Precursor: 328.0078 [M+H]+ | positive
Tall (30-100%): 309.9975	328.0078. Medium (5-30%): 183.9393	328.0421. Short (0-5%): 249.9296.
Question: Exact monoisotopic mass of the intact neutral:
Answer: 327.0007
Question: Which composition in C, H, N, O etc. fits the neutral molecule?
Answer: C15H10BrN3O
Question: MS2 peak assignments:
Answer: 309.9975 C15H9BrN3+, 183.9393 C6H3BrNO+
Question: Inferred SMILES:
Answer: O=C(Nc1cccc2cccnc12)c1cncc(Br)c1
Question: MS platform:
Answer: Orbitrap ID-X
Question: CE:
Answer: NCE 20%
